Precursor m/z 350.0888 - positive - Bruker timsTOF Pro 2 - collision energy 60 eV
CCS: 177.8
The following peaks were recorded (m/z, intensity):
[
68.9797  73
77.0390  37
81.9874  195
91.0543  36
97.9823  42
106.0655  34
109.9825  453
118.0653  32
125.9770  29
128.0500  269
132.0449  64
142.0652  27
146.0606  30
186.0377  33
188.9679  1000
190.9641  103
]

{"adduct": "[M+H]+", "formula": "C17H19NO3S2", "smiles": "CC1CCCN(C(=O)c2csc(S(C)(=O)=O)c2)c2ccccc21"}
